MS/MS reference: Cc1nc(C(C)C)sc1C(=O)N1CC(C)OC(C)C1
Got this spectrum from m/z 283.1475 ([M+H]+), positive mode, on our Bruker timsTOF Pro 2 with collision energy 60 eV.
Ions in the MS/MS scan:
MID-SIZE PEAKS (5 to 30%): 70.0652 [C4H8N+],82.0651 [C5H8N+],84.0029,84.0446 [C4H6NO+],85.0104,93.0575,94.0651 [C6H8N+],99.0265,112.0216,126.0011 [C5H4NOS+],140.0530 [C7H10NS+],152.0167 [C7H6NOS+],154.0322 [C7H8NOS+],168.0477 [C8H10NOS+],267.1166 [C13H19N2O2S+]
BIG PEAKS (over 30%): 70.9950,87.0262,126.0375 [C6H8NS+]
